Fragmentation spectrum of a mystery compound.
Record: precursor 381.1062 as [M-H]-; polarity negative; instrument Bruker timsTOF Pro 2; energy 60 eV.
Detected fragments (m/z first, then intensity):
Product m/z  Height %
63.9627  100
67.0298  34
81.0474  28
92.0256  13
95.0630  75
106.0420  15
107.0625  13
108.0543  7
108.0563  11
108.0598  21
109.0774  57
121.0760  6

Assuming [M-H]-, what neutral mass results? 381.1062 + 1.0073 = 382.1135 Da.
Entry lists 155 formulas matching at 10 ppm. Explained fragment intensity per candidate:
C16H22N4O3S2 +0.4 ppm, 100%
C15H24ClFN2O4S +1.4 ppm, 100%
C13H23FN4O4S2 -2.6 ppm, 100%
Result: C16H22N4O3S2 (+0.4 ppm, RDBE 8). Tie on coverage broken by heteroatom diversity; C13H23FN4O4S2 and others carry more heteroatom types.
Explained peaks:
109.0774 C6H9N2-, loss of C10H12N2O3S2
95.0630 C5H7N2-, loss of C11H14N2O3S2
81.0474 C4H5N2-, loss of C12H16N2O3S2
67.0298 C3H3N2-, loss of C13H18N2O3S2
63.9627 O2S-, loss of C16H21N4OS
Interpreted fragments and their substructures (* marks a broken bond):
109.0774 *C(*)c1cnn(CC)c1
95.0630 *c1cnn(CC)c1
81.0474 *Cn1cc(*)cn1
67.0298 *c1cnn(*)c1
Answer: C16H22N4O3S2, CCn1cc(C2CS(=O)(=O)CCN2C(=O)NCCc2ccsc2)cn1
